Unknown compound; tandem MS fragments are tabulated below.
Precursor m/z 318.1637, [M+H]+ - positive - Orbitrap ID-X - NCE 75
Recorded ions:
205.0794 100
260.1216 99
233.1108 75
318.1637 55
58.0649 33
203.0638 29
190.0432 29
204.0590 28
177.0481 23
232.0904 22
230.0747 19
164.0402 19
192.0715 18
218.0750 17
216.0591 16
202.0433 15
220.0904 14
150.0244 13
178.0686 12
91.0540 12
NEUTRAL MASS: 317.1562
PRECURSOR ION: C17H24N3OS+
FRAGMENTS: 260.1216 C14H18N3S+, 205.0794 C11H13N2S+, 58.0649 C3H8N+
FORMULA: C17H23N3OS
RDBE: 8
SMILES: s1c2c(c3c(N4CC(C)OC(C)C4)ncnc13)CCCCC2
